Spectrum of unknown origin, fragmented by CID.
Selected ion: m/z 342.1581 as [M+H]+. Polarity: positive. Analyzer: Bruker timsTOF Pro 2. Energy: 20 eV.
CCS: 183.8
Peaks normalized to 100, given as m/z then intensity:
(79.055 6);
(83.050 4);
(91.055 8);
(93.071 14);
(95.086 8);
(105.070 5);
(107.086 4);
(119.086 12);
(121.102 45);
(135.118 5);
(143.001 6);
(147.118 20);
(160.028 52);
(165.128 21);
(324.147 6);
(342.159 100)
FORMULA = C16H24ClN3O3
GROUPS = amide, alcohol, pyrazole, aryl chloride
SMILES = Cn1ncc(Cl)c1C(=O)NC(C1CCOCC1)C1(CO)CCC1
